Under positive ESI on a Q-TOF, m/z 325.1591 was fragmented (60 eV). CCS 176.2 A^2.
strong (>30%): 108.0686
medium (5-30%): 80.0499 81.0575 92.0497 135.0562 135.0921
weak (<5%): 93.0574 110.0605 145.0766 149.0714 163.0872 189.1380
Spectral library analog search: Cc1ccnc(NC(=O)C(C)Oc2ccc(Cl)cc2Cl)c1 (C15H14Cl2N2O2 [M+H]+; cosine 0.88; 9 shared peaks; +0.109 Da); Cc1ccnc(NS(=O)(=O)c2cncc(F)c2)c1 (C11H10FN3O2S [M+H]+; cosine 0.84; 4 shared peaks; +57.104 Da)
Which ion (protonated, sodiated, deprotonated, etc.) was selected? [M+H]+
Q: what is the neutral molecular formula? C16H24N2O3S
Propose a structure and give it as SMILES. Cc1ccn(C(=O)C(C)S(C)(=O)=O)c(=NC2CCCCC2)c1
